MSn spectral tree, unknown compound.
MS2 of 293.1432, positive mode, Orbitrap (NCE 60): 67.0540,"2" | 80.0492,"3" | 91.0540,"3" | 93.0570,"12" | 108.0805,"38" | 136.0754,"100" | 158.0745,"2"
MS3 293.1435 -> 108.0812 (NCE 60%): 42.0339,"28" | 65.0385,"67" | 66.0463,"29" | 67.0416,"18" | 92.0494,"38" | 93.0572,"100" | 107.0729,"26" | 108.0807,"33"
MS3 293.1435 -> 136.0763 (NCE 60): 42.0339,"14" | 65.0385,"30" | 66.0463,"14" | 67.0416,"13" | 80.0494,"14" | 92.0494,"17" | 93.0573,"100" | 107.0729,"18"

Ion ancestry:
C14H21N4OS+ -(C7H11N3OS)-> C7H10N+
C14H21N4OS+ -(C6H11N3S)-> C8H10NO+
Name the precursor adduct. [M+H]+
Formula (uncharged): C14H20N4OS
Top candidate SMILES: Cc1cc(C)c(CNc2nc(C(C)(C)C)ns2)c(=O)[nH]1
